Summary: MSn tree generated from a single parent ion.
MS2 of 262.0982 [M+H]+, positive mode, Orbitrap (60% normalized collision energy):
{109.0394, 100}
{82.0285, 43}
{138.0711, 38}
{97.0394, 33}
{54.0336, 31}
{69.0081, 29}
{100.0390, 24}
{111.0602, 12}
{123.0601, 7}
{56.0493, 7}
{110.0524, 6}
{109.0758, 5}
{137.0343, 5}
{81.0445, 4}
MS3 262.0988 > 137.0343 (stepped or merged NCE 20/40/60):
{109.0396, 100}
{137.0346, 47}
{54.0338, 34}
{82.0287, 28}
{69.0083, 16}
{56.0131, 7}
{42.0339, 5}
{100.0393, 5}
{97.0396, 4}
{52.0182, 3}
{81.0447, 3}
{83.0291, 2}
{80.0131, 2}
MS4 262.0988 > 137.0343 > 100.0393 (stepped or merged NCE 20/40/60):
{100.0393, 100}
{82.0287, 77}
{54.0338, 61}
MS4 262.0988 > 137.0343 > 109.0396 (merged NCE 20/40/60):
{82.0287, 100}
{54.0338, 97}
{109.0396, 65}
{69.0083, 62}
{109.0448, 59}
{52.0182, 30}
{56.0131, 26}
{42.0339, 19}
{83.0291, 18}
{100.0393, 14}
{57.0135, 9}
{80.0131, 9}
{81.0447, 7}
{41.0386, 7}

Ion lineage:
C13H13FN3O2+ -(C7H8FN)-> C6H5N2O2+ -(CO)-> C5H5N2O+
What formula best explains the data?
C13H12FN3O2
Predicted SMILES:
Cc1cc(NC(=O)Cn2cccnc2=O)ccc1F
